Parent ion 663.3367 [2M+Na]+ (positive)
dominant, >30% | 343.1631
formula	C17H24N2O4
fragments	343.1631 C17H24N2NaO4+
instrument	Bruker timsTOF Pro 2
collision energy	60 eV
ccs	242.2
